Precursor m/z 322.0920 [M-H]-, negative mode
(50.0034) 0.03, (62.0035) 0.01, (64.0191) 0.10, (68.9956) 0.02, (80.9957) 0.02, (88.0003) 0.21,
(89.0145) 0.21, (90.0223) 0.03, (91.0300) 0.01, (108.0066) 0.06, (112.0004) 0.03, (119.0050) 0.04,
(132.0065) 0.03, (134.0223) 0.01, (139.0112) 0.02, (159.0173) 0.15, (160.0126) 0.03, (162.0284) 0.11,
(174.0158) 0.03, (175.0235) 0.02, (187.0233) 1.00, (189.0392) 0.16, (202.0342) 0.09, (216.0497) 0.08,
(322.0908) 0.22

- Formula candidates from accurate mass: C10H17F4NO6 (+0.2 ppm), C14H12F3N5O (-0.4 ppm), C11H19ClFN5OS (+3.1 ppm), C17H11F2N5 (+3.2 ppm), C15H17NO7 (-3.8 ppm); 27 CHNOPSFCl formulas within 5 ppm
- Predicted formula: C14H12F3N5O
- Which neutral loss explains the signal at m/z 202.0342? C8H8O
- In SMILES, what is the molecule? OC(CNc1ccc2nnc(C(F)(F)F)n2n1)c1ccccc1
- Proposed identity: 1-phenyl-2-{[3-(trifluoromethyl)-[1,2,4]triazolo[4,3-b]pyridazin-6-yl]amino}ethan-1-ol
- MS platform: Orbitrap ID-X, MSn scans merged into one pseudo-MS2
- Which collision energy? NCE 20/30/40/60 merged
